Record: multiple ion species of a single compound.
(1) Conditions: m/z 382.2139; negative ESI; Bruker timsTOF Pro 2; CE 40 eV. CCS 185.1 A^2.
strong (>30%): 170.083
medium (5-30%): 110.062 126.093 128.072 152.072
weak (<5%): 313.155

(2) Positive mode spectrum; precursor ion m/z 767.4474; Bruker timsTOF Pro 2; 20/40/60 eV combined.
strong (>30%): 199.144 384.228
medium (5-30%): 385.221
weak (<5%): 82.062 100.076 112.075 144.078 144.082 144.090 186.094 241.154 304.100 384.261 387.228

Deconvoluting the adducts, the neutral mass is 383.2212 from 382.2139 as [M-H]-; 383.2201 from 767.4474 as [2M+H]+.
{"formula": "C22H29N3O3", "fragments": "from the [2M+H]+ precursor, 384.228 C22H30N3O3+, 241.154 C12H21N2O3+, 199.144 C10H19N2O2+", "smiles": "c1(CCC(=O)N2CC(C)C(C(=O)N3CCOCC3)C2)c[nH]c2ccc(C)cc12"}
